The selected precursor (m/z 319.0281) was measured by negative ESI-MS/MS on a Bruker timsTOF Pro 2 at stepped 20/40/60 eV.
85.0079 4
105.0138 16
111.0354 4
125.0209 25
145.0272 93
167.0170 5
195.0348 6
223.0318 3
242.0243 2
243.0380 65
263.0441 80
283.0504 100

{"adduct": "[M+Cl]-", "formula": "C13H8F4N2O", "fragments": "283.0504 C13H7F4N2O-; 263.0441 C13H6F3N2O-; 243.0380 C13H5F2N2O-; 145.0272 C7H4F3-; 125.0209 C7H3F2-; 111.0354 C5H4FN2-; 105.0138 C7H2F-", "neutral_losses": "ClH (hydrogen chloride) to 283.0504", "smiles": "O=C(Cc1cc(F)c(F)cc1F)Nc1ccncc1F", "name": "N-(3-fluoropyridin-4-yl)-2-(2,4,5-trifluorophenyl)acetamide"}
